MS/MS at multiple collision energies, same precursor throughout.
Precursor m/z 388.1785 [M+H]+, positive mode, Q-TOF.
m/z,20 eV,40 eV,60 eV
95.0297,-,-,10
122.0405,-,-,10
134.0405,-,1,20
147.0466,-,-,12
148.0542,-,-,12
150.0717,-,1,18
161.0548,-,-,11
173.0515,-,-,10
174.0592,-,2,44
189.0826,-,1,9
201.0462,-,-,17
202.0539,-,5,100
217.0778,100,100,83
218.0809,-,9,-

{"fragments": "217.0778 C12H10FN2O+; 201.0462 C11H6FN2O+; 174.0592 C10H7FN2+; 173.0515 C10H6FN2+; 95.0297 C6H4F+", "formula": "C19H22FN5O3", "smiles": "CCc1c(C(=O)N(C)Cc2nc(CCOC)no2)cnn1-c1ccc(F)cc1"}
